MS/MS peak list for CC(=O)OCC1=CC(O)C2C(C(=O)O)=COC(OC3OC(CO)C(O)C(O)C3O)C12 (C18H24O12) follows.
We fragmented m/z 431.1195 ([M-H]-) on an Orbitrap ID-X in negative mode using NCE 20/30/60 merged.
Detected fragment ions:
idx	Product m/z	RA (%)
1	59.0135	100
2	71.0136	30
3	85.0292	7
4	89.0242	34
5	101.0242	24
6	113.0243	13
7	119.0348	16
8	119.0501	6
9	121.0293	16
10	137.0606	6
11	147.0450	9
12	165.0554	33
13	225.0762	7
14	251.0551	26
15	269.0653	7
16	431.1172	37
